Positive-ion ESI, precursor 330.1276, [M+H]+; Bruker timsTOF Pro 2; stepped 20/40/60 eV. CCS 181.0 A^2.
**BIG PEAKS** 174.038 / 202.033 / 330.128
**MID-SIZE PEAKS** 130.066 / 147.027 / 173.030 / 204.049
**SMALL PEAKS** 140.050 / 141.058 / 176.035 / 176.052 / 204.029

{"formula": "C17H19N3O2S", "smiles": "Cc1nc(-c2ccsc2)ccc1C(=O)N1CCC(C(N)=O)CC1"}
